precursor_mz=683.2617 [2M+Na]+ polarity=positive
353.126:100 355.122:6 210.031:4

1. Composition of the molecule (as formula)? C13H22N4O4S
2. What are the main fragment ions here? 210.031 C6H9N3NaO2S+
3. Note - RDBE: 5
4. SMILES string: Cc1nc(S(=O)(=O)NCCC(=O)N2CCOCC2C)cn1C
5. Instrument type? Bruker timsTOF Pro 2
6. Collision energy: 20/40/60 eV combined
7. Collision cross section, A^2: 250.2
